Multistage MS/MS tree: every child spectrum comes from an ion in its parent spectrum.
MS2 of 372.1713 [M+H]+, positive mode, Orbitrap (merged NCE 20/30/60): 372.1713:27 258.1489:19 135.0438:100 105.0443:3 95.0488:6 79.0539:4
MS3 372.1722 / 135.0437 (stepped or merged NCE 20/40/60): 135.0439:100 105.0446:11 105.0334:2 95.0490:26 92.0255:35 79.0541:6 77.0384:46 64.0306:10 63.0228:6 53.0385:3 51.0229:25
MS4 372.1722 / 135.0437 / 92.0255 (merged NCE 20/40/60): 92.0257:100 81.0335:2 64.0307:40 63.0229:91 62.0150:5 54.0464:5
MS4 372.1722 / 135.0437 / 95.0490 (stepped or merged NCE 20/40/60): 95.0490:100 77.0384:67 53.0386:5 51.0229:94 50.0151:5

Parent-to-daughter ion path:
C20H23FN3O3+, minus C12H16FN3O gives C8H7O2+, minus C2H3O gives C6H4O+
C20H23FN3O3+, minus C12H16FN3O gives C8H7O2+, minus C2O gives C6H7O+
{"formula": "C20H22FN3O3", "smiles": "COc1ccccc1C(=O)N1CC2CCCC2(COc2ncc(F)cn2)C1"}
